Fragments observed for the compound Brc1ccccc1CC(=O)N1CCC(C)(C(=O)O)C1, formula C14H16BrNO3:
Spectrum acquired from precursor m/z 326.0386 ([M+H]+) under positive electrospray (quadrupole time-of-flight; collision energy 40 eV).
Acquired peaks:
168.9654 [100] [C7H6Br+] 84.0815 [31] [C5H10N+]
112.0757 [15] [C6H10NO+] 130.0864 [10] [C6H12NO2+]
Ion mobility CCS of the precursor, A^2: 161.2
